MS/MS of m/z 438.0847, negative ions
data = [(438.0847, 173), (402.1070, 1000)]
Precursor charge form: [M+Cl]-
exact_mass_neutral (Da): 403.1144
Based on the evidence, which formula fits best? C20H16F3N3O3
Note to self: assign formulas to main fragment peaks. 402.1070 C20H15F3N3O3-
Which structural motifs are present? amide, lactam, benzene ring, indole, piperazine, trifluoromethyl
Proposed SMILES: O=C1NCCN(C(=O)c2ccc3cc[nH]c3c2)C1c1ccc(OC(F)(F)F)cc1
Instrument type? Orbitrap ID-X
Which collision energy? NCE 15
